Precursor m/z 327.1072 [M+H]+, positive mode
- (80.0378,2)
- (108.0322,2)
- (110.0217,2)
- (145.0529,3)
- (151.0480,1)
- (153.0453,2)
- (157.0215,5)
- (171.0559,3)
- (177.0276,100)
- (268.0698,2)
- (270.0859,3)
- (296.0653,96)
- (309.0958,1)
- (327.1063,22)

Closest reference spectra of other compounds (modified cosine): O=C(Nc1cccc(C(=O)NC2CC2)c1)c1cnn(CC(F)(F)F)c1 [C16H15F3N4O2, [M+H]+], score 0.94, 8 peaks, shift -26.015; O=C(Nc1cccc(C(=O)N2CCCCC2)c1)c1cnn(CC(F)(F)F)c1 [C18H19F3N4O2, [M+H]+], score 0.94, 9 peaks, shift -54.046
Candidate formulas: C14H13F3N4O2 (+2.6 ppm), C15H22Cl2F2O (-5.1 ppm), C10H20Cl2N6O2 (-7.8 ppm), C11H22N2O5S2 (+8.9 ppm); 68 CHNOPSFCl formulas within 10 ppm
Proposed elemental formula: C14H13F3N4O2
Which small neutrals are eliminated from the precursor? CH5N (methylamine) to 296.0653
Name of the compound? N-[3-(methylcarbamoyl)phenyl]-1-(2,2,2-trifluoroethyl)-1H-pyrazole-4-carboxamide
Putative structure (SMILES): CNC(=O)c1cccc(NC(=O)c2cnn(CC(F)(F)F)c2)c1
Instrument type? Bruker timsTOF Pro 2
Which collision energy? stepped 20/40/60 eV
Collision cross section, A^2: 178.3
